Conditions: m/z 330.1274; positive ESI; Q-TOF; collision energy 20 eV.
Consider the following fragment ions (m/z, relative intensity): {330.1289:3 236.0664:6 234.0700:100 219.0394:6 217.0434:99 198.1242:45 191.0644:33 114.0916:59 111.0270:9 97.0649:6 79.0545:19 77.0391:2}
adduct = [M+H]+
neutral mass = 329.1198
precursor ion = C17H20N3O2S+
fragments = 234.0700 C11H12N3OS+; 217.0434 C11H9N2OS+; 191.0644 C10H11N2S+; 114.0916 C6H12NO+; 79.0545 C6H7+
diagnostic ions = 77.0391 = phenyl
formula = C17H19N3O2S
rdbe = 10
groups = alcohol; urea; benzene ring; thiazole
smiles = O=C(Nc1nc(Cc2ccccc2)cs1)NC1C=CC(CO)C1
